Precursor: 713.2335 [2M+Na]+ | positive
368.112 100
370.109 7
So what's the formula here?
C16H21F2NO3S
Which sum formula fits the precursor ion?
C32H42F4N2NaO6S2+
MS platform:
Bruker timsTOF Pro 2
Which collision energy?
20 eV
Collision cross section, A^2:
257.5
